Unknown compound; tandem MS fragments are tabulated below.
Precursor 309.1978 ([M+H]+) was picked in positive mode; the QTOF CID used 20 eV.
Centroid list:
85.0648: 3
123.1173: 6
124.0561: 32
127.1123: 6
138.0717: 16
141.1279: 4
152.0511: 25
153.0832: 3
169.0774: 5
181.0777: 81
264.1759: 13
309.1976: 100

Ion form [M+H]+; neutral M computed as 309.1978 - 1.0073 = 308.1905.
Accurate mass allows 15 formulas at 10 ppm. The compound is C17H25FN2O2 (+1.7 ppm, 6 rings plus double bonds).
Annotated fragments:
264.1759 C16H23FNO+, loss of formamide (or NH3 + CO) (CH3NO)
181.0777 C9H10FN2O+, loss of C8H16O
152.0511 C8H7FNO+, loss of C9H19NO
138.0717 C8H9FN+, loss of C9H17NO2
127.1123 C8H15O+, loss of C9H11FN2O
124.0561 C7H7FN+, loss of C10H19NO2
123.1173 C9H15+, loss of C8H11FN2O2
Bond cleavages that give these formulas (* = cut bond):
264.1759 *C(NCC1CCOC1C(C)(C)C)c1ccc(F)cc1
181.0777 *CNC(C(N)=O)c1ccc(F)cc1
152.0511 *C(C(N)=O)c1ccc(F)cc1
138.0717 *CNC(*)c1ccc(F)cc1
These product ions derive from CC(C)(C)C1OCCC1CNC(C(N)=O)c1ccc(F)cc1, molecular formula C17H25FN2O2.
